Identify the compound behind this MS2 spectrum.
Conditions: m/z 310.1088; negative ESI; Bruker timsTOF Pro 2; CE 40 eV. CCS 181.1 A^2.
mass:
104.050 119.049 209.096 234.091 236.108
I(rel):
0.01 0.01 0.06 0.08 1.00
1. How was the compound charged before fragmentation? [M-H]-
2. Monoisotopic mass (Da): 311.1158
3. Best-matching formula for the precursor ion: C18H16NO4-
4. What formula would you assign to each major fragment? 236.108 C16H14NO-; 234.091 C16H12NO-; 209.096 C15H13O-
5. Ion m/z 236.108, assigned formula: C16H14NO-
6. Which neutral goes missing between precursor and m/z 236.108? C2H2O3
7. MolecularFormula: C18H17NO4
8. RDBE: 11
9. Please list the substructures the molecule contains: carboxylic acid, benzene ring, pyridine
10. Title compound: rac-(2R,3R)-2-[5-(2,3-dihydro-1-benzofuran-7-yl)pyridin-3-yl]oxolane-3-carboxylic acid
11. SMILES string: C(=O)(O)C1CCOC1c1cncc(-c2cccc3c2OCC3)c1
